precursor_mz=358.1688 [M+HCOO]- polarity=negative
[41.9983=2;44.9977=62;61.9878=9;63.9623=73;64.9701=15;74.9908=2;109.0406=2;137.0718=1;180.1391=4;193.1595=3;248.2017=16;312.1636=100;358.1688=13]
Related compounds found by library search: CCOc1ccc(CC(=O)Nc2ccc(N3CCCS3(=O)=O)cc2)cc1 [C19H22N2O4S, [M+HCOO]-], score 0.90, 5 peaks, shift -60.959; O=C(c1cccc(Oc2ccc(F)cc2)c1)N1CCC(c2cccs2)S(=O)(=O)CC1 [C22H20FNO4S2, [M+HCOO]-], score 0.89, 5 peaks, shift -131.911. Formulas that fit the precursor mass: C16H27NO3S (-1.8 ppm), C9H24FN7O2S (+3.1 ppm), C9H27N7OS2 (-4.0 ppm); 10 CHNOPSFCl formulas within 5 ppm. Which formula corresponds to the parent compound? C16H27NO3S. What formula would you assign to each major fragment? 312.1636 C16H26NO3S-, 248.2017 C16H26NO-, 180.1391 C11H18NO-, 64.9701 HO2S-, 63.9623 O2S-. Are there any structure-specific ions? 41.9983 = cyanate. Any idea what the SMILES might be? O=C(NC1CCS(=O)(=O)CC1)C1CCC2CCCCC2C1. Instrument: Orbitrap ID-X, MSn scans merged into one pseudo-MS2. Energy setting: NCE 15/20/40/60 merged.
